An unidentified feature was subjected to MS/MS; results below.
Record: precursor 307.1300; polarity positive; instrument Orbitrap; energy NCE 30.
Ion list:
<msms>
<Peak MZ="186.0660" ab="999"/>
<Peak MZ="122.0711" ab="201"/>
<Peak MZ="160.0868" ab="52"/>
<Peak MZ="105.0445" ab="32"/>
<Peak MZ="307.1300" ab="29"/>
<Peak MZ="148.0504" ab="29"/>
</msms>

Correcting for [M+H]+, the parent compound comes out at 307.1300 - 1.0073 = 306.1227 Da.
The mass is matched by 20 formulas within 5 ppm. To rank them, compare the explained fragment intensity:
C16H14N6O -0.6 ppm, 100%
C8H16ClFN10 -1.5 ppm, 100%
C13H15FN6O2 -4.3 ppm, 100%
C8H15F5N6O -0.1 ppm, 80%
C13H23FN2OS2 -2.8 ppm, 76%
Fragment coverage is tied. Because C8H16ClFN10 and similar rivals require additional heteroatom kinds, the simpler C16H14N6O is chosen (-0.6 ppm; RDBE 13).
Diagnostic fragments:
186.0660 C10H8N3O+, loss of C6H7N3
160.0868 C9H10N3+, loss of C7H5N3O
122.0711 C6H8N3+, loss of C10H7N3O
105.0445 C6H5N2+, loss of C10H10N4O
We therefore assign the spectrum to Nc1c(C(=O)NN=Cc2cccnc2)cnn1-c1ccccc1, a compound of formula C16H14N6O.
No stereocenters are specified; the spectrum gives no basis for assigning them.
